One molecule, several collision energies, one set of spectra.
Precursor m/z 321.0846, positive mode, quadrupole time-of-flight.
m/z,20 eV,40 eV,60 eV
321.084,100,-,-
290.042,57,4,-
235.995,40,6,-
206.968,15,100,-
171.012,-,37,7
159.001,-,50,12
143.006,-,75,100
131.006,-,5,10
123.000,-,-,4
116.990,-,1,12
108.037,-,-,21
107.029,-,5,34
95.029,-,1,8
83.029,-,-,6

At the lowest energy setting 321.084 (C13H19ClFN2O2S+) is the base peak; at the highest, 143.006 (C7H5ClF+) is.
Adduct: [M+H]+
Formula: C13H18ClFN2O2S
Smiles: O=S(=O)(c1cc(C)c(F)cc1Cl)N1CCC(NC)CC1
